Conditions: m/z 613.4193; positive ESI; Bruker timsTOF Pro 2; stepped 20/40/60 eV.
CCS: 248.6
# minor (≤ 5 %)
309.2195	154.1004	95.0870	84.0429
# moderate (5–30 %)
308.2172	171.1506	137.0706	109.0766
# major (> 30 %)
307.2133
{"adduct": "[2M+H]+", "formula": "C16H26N4O2", "fragments": "307.2133 C16H27N4O2+, 171.1506 C9H19N2O+, 137.0706 C7H9N2O+, 109.0766 C6H9N2+", "groups": "amide; lactam; pyrazole", "smiles": "Cc1n[nH]c(C)c1CC(=O)NC1CCC(=O)NC1C(C)(C)C"}
